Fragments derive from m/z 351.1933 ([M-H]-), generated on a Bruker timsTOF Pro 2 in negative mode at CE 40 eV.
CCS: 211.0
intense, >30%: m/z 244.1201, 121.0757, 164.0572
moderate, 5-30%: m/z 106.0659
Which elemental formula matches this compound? C19H24N6O
Annotation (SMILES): Cc1ccccc1NC1(CNc2nc3c(cnn3C)c(=O)[nH]2)CCCC1
Which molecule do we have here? 1-methyl-6-[({1-[(2-methylphenyl)amino]cyclopentyl}methyl)amino]-1H,4H,5H-pyrazolo[3,4-d]pyrimidin-4-one
